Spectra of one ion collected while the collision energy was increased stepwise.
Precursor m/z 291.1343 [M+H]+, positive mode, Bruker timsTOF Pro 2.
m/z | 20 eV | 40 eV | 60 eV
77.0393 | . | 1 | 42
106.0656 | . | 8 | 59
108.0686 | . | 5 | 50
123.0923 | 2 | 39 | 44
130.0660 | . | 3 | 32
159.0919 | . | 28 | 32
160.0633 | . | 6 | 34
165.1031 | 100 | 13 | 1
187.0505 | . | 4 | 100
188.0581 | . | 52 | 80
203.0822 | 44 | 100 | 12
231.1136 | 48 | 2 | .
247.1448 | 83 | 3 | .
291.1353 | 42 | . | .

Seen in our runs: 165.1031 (C9H13N2O+) tops the low-energy scan, 187.0505 (C10H7N2O2+) tops the high-energy scan.
fragments: 247.1448 C14H19N2O2+; 231.1136 C13H15N2O2+; 203.0822 C11H11N2O2+; 188.0581 C10H8N2O2+; 187.0505 C10H7N2O2+; 165.1031 C9H13N2O+; 160.0633 C9H8N2O+; 159.0919 C10H11N2+
formula: C15H18N2O4
smiles: CC(=O)N(C)c1cccc(NC(=O)C2(C(=O)O)CCC2)c1
